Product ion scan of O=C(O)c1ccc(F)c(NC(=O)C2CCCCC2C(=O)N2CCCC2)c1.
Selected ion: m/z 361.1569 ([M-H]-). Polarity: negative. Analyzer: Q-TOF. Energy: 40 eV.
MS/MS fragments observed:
```
90.035 -> 5
110.041 -> 100
118.029 -> 7
124.077 -> 4
152.072 -> 4
178.123 -> 2
198.093 -> 32
206.119 -> 4
226.088 -> 3
242.082 -> 4
297.161 -> 4
```
CCS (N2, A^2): 186.8
